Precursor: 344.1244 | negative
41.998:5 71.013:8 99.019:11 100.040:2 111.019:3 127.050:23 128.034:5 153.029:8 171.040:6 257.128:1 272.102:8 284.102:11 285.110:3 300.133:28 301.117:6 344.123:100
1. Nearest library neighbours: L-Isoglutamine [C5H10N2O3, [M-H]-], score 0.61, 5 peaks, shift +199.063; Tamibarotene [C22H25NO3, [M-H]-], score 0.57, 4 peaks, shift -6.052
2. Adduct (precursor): [M-H]-
3. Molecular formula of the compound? C17H19N3O5
4. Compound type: Azolidines
5. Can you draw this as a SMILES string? COc1ccc2[nH]cc(CCN3C(=O)NC(CCC(=O)O)C3=O)c2c1
6. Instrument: Orbitrap ID-X
7. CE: 20% (normalized)
